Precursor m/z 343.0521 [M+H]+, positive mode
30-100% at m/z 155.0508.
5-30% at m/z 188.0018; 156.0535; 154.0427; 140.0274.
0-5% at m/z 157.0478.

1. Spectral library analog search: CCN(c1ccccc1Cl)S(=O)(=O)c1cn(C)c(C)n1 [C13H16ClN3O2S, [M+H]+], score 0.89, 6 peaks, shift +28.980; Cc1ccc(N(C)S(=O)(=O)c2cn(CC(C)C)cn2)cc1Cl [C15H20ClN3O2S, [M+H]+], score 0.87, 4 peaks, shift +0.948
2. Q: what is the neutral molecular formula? C14H15ClN2O4S
3. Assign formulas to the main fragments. 188.0018 C6H6NO4S+; 154.0427 C8H9ClN+; 140.0274 C7H7ClN+
4. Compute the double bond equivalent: 8
5. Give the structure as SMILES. CCN(c1ccccc1Cl)S(=O)(=O)c1cc(C(=O)O)n(C)c1
6. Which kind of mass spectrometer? Bruker timsTOF Pro 2
7. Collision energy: 20 eV
8. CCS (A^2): 165.7
